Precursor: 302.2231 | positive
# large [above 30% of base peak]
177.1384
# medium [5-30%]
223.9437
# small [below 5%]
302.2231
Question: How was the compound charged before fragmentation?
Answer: [M+H]+
Question: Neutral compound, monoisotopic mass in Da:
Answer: 301.2154
Question: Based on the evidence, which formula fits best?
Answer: C18H27N3O
Question: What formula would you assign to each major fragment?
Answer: 177.1384 C11H17N2+
Question: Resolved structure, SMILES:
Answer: Cc1cccc(N2CCN(C(=O)NC3CCCCC3)CC2)c1
Question: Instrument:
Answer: Orbitrap ID-X
Question: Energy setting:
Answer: NCE 15%
